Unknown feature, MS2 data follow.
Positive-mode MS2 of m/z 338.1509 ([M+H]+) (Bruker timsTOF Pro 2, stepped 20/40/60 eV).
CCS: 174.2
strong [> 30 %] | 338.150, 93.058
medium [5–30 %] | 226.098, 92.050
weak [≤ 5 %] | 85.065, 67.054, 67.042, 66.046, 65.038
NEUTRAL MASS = 337.1426
PRECURSOR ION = C19H20N3O3+
FRAGMENTS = 226.098 C13H12N3O+, 93.058 C6H7N+, 92.050 C6H6N+, 85.065 C5H9O+
FORMULA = C19H19N3O3
RDBE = 12
GROUPS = benzene ring; pyridine
SMILES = c1cncc(COc2cccc(-c3noc(C4CCOCC4)n3)c2)c1
